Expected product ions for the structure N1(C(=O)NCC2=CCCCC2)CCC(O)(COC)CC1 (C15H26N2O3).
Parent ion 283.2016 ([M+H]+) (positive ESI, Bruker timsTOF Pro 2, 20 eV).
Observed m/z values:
96.0813;70% = C6H10N+
128.1075;80% = C7H14NO+
139.0876;3% = C7H11N2O+
140.0716;3% = C7H10NO2+
146.1180;100% = C7H16NO2+
151.0871;2% = C8H11N2O+
154.0867;15% = C8H12NO2+
171.1132;3% = C8H15N2O2+
172.0974;13% = C8H14NO3+
189.1237;6% = C8H17N2O3+
233.1651;5% = C14H21N2O+
265.1914;21% = C15H25N2O2+
283.2021;84% = C15H27N2O3+
Collision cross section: 171.9
